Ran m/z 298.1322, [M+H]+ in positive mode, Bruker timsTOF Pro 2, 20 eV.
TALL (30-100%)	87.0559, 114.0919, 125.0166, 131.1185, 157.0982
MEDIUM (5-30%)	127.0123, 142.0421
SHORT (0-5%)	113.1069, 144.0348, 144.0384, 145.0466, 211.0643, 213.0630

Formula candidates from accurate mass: C9H17F2N5O4 (+0.2 ppm), C11H23NO6S (+1.1 ppm), C14H20ClN3O2 (+1.7 ppm), C7H17ClFN9O (+6.9 ppm); 29 CHNOPSFCl formulas within 10 ppm. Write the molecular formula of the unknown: C14H20ClN3O2. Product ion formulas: 157.0982 C7H13N2O2+, 142.0421 C7H9ClN+, 131.1185 C6H15N2O+, 125.0166 C7H6Cl+, 114.0919 C6H12NO+, 87.0559 C3H7N2O+. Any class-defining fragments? 125.0166 = chlorobenzyl. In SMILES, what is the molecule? CC(C)C(=O)NCCNC(=O)NCc1ccc(Cl)cc1. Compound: N-[2-({[(4-chlorophenyl)methyl]carbamoyl}amino)ethyl]-2-methylpropanamide.
